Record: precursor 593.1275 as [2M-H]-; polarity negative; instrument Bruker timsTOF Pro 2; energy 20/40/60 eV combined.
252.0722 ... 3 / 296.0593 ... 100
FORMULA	C13H15NO5S
GROUPS	carboxylic acid, amide, morpholine, thiophene
SMILES	N1(C(=O)c2cc3c(s2)CCOC3)CCOC(C(=O)O)C1
